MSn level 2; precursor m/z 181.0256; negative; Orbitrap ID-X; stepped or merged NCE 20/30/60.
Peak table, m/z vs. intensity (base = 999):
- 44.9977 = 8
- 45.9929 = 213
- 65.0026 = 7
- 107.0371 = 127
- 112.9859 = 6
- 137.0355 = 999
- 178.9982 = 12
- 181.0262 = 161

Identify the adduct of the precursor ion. [M-H]-
What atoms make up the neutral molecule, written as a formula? C7H6N2O4
Q: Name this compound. 2-AMINO-5-NITROBENZOIC ACID
Can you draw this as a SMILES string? Nc1ccc([N+](=O)[O-])cc1C(=O)O
